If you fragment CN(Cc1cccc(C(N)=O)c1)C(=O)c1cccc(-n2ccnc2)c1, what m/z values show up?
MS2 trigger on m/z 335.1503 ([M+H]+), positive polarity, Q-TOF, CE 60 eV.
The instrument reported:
(77.040, 0.25)  (79.056, 0.27)  (89.040, 0.15)  (91.055, 0.20)  (106.066, 0.70)  (116.050, 0.81)  (134.061, 0.67)  (143.061, 0.63)  (144.069, 1.00)  (171.056, 0.62)  (231.092, 0.18)  (233.108, 0.17)
